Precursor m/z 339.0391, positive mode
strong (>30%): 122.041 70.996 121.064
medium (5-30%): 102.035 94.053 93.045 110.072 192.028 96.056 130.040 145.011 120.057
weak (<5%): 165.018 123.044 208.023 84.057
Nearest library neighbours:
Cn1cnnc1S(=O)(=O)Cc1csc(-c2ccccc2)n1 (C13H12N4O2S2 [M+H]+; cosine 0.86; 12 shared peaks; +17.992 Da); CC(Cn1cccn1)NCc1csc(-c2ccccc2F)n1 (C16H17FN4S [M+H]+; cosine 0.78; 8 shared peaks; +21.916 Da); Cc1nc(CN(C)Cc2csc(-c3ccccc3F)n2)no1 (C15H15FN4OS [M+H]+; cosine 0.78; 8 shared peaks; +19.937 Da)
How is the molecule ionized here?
[M+H]+
Anyone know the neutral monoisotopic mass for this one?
338.0307
What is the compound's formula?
C13H11FN4O2S2
Annotated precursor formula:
C13H12FN4O2S2+
Canonical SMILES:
c1cccc(-c2nc(CS(=O)(=O)c3ncnn3C)cs2)c1F
Instrument:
Bruker timsTOF Pro 2
CE:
60 eV
CCS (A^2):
166.9
